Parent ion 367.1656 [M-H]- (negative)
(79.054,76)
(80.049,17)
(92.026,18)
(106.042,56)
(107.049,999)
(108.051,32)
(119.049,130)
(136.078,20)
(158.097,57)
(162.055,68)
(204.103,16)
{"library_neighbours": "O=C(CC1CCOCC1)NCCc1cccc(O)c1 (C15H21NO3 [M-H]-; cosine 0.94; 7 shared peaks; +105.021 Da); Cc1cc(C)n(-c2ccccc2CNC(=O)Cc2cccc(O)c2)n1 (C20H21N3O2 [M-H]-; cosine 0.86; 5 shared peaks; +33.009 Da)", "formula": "C21H24N2O4", "fragments": "119.049 C8H7O-; 107.049 C7H7O-; 79.054 C6H7-", "smiles": "O=C(O)c1ccccc1C1CCN(C(=O)NCCc2cccc(O)c2)CC1", "instrument": "Bruker timsTOF Pro 2", "collision_energy": "60 eV", "ccs": "195.1"}
